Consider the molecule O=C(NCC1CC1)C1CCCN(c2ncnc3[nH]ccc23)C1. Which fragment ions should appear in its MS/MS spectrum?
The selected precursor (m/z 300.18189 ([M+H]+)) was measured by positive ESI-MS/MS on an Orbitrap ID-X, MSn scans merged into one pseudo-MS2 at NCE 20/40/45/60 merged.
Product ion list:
dominant (>30%) | 136.05056,201.11348,229.10849,300.18224
intermediate (5-30%) | 55.05419,64.01815,67.05418,93.04470,94.06509,118.03994,147.06647,159.06652,173.08225,211.09796
minor (<5%) | 53.03858,56.04949
